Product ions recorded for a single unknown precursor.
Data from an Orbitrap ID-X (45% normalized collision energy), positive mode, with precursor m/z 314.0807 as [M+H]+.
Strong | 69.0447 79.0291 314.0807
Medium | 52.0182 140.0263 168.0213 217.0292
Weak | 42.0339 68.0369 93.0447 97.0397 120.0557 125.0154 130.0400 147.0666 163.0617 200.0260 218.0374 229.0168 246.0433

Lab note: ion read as [M+H]+, so M = 314.0807 - 1.0073 = 313.0734 Da.
30 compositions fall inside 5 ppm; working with C15H12ClN5O (+1.2 ppm; RDBE 12).
Fragment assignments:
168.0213 C8H7ClNO+, loss of C7H6N4
140.0263 C7H7ClN+, loss of C8H6N4O
79.0291 C4H3N2+, loss of C11H10ClN3O
69.0447 C3H5N2+, loss of C12H8ClN3O
52.0182 C3H2N+, loss of C12H11ClN4O
Cleaved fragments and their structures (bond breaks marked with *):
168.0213 *C(=O)Nc1cccc(Cl)c1C
140.0263 *Nc1cccc(Cl)c1C
79.0291 *c1ccc(*)nn1
69.0447 *n1ccnc1
The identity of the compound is Cc1c(Cl)cccc1NC(=O)c1ccc(-n2ccnc2)nn1, formula C15H12ClN5O.
